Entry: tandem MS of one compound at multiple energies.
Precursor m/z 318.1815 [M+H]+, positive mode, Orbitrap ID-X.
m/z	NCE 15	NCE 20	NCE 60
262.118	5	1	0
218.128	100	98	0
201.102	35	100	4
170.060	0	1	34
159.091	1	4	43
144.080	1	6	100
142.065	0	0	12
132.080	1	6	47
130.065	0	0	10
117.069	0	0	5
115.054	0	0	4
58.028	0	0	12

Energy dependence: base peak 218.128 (C12H16N3O+) at low CE -> 144.080 (C10H10N+) at high CE.
- Which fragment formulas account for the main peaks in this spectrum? 218.128 C12H16N3O+; 201.102 C12H13N2O+; 170.060 C11H8NO+; 159.091 C10H11N2+; 144.080 C10H10N+; 142.065 C10H8N+; 132.080 C9H10N+; 58.028 C2H4NO+
- Which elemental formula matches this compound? C17H23N3O3
- Elucidated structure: CNC(=O)C(Cc1c[nH]c2ccccc12)NC(=O)OC(C)(C)C
- Which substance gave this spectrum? Tert-butyl N-[2-(1H-indol-3-yl)-1-(methylcarbamoyl)ethyl]carbamate
